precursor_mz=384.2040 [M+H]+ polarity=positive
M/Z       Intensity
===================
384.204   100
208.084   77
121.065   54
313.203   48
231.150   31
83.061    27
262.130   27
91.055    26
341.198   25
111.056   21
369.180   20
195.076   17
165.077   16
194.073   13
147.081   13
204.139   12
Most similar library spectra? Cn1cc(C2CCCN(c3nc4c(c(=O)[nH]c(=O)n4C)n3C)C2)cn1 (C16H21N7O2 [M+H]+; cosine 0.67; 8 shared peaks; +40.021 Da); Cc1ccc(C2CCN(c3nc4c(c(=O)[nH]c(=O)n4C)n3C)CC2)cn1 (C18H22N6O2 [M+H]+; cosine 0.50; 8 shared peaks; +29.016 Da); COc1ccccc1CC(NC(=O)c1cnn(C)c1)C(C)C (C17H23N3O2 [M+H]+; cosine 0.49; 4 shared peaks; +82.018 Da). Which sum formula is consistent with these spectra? C20H25N5O3. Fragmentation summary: 369.180 C19H23N5O3+, 262.130 C12H16N5O2+, 208.084 C8H10N5O2+, 121.065 C8H9O+, 91.055 C7H7+. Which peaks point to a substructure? 91.055 = benzyl/tropylium. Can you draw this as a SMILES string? COc1ccccc1CC1CCN(c2nc3c(c(=O)[nH]c(=O)n3C)n2C)CC1. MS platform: Bruker timsTOF Pro 2. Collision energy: 40 eV. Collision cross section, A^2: 197.3.
